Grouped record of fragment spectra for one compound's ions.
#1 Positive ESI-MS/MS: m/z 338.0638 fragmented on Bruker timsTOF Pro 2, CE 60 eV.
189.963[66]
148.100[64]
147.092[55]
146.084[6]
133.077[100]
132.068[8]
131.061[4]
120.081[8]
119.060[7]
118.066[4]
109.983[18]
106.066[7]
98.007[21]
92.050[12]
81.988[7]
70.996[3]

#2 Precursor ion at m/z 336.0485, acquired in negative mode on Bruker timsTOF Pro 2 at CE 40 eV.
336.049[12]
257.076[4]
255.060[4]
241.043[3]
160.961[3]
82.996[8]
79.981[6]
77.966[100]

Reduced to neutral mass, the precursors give 337.0565 from 338.0638 as [M+H]+; 337.0558 from 336.0485 as [M-H]-.
Suggest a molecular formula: C14H15N3O3S2. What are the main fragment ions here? from the [M+H]+ precursor, 189.963 C5H4NO3S2+; 148.100 C9H12N2+; 147.092 C9H11N2+; 133.077 C8H9N2+; 98.007 C4H4NS+. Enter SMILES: CN1CCN(C(=O)c2csc(S(N)(=O)=O)c2)c2ccccc21.
